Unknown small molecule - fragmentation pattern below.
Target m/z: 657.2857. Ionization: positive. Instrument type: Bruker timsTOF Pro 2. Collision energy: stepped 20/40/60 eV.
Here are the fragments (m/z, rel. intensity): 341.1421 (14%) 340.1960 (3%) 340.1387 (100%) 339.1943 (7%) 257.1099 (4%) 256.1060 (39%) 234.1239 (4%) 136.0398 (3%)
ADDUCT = [2M+Na]+
NEUTRAL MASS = 317.1488
PRECURSOR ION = C30H38N10NaO6+
FRAGMENTS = 340.1387 C15H19N5NaO3+, 256.1060 C12H15N3NaO2+, 234.1239 C12H16N3O2+
FORMULA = C15H19N5O3
RDBE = 9
GROUPS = amide; methoxy; tertiary amine; pyridine; piperazine
SMILES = COc1ncccc1C(=O)N1CCN(C)C(c2nc(C)no2)C1
